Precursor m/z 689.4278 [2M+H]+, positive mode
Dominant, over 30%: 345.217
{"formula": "C20H28N2O3", "fragments": "345.217 C20H29N2O3+", "instrument": "Bruker timsTOF Pro 2", "collision_energy": "20 eV", "ccs": "258.5"}
